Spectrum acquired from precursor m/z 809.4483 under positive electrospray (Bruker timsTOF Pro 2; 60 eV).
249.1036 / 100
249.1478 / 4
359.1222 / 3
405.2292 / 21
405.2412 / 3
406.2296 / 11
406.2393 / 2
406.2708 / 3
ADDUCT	[2M+H]+
FORMULA	C24H28N4O2
SMILES	Cc1ccc(C)c(-n2cnc3cc(C(=O)N4CCCC(CCC(N)=O)C4)ccc32)c1
